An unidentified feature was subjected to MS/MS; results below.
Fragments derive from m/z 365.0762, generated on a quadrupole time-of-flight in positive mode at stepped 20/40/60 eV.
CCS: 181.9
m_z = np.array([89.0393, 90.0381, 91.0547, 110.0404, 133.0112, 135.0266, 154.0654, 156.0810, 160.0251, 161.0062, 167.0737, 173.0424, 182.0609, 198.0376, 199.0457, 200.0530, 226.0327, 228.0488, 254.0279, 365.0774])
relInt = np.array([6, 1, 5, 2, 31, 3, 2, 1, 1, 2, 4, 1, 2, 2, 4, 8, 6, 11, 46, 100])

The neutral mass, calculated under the [M+H]+ assumption, is 365.0762 - 1.0073 = 364.0689 Da.
Exam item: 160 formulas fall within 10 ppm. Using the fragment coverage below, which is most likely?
C13H13FN8S2 +0.2 ppm, 100%
C17H14F2N2O3S -1.1 ppm, 100%
C20H13FN2O2S +2.1 ppm, 100%
Fragments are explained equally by C20H13FN2O2S and C13H13FN8S2; identified formula C20H13FN2O2S (+2.1 ppm, RDBE 15).
Breaking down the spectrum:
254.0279 C14H8NO2S+, loss of C6H6FN
200.0530 C12H10NS+, loss of C8H4FNO2
Portions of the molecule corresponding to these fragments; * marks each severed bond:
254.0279 *C(=O)c1sc(-c2ccco2)nc1-c1ccccc1
Record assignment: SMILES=O=C(Nc1ccccc1F)c1sc(-c2ccco2)nc1-c1ccccc1; formula=C20H13FN2O2S
